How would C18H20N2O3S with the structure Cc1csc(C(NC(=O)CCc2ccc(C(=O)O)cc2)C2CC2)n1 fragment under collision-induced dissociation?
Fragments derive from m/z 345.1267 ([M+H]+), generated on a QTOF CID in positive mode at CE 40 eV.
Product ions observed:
112.022 / 0.045
119.074 / 0.040
137.030 / 0.325
150.038 / 0.442
152.053 / 1.000
Ion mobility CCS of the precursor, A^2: 174.6
